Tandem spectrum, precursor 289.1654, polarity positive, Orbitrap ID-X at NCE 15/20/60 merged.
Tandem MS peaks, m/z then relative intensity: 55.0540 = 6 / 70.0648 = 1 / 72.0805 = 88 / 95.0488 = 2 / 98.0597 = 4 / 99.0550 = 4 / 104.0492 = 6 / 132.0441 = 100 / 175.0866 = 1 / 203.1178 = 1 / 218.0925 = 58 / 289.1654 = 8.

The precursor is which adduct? [M+H]+. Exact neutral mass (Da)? 288.1586. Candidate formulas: C15H20N4O2 (-1.7 ppm), C8H20N10S (-4.1 ppm), C10H23F3N4S (-5.0 ppm); 10 CHNOPSFCl formulas within 5 ppm. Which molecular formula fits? C15H20N4O2. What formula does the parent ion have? C15H21N4O2+. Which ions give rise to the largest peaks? 218.0925 C11H12N3O2+; 132.0441 C8H6NO+; 104.0492 C7H6N+; 99.0550 C4H7N2O+; 98.0597 C5H8NO+; 72.0805 C4H10N+; 55.0540 C4H7+. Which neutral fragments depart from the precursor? C4H9N (pyrrolidine) to 218.0925. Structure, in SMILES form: O=C1NCCN1Cc1ccccc1NC(=O)N1CCCC1.
